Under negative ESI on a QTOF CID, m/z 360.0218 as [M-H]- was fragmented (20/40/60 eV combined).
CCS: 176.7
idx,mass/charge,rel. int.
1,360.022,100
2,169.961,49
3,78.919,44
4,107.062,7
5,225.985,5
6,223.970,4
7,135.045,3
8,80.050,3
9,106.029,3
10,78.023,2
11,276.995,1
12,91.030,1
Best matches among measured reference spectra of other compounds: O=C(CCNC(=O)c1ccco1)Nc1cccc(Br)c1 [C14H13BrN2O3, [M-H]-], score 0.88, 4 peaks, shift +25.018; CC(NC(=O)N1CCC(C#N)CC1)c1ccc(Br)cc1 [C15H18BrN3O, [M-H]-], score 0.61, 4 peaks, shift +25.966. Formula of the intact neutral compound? C13H12BrN7O. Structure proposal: O=C(CCNc1ccc2nnnn2n1)Nc1ccc(Br)cc1.
